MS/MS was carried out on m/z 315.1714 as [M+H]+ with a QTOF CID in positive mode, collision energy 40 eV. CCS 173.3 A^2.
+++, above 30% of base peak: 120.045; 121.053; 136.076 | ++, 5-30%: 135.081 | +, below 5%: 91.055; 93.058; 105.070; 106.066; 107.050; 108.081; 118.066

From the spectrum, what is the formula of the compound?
C18H22N2O3
Structure, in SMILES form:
COc1ccc(CCNC(=O)CNc2ccccc2OC)cc1
